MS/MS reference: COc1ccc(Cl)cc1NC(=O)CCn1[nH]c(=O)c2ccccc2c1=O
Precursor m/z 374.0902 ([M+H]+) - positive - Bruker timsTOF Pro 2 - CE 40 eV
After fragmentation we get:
130.030;12.3
148.040;4.7
158.038;2.1
163.051;72.7
175.051;100.0
194.037;2.1
217.061;10.6
CCS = 189.7
